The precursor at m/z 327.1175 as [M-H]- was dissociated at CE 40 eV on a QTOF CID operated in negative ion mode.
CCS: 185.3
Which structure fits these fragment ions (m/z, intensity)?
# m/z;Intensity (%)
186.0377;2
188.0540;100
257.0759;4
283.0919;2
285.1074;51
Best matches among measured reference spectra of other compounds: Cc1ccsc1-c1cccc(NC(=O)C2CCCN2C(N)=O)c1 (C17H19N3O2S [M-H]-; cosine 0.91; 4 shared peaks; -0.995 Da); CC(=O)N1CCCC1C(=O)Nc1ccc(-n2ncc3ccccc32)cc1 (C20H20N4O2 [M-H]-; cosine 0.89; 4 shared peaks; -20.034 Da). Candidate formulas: C10H22ClFN6OS (-0.2 ppm), C18H20N2O2S (+0.7 ppm), C23H17FO (-4.8 ppm), C12H25ClN2O4S (+7.4 ppm); 59 CHNOPSFCl formulas within 10 ppm. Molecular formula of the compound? C18H20N2O2S. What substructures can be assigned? amide; benzene ring; pyrrolidine; thiophene. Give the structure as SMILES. CC(=O)N1CCCC1C(=O)Nc1cccc(-c2sccc2C)c1.
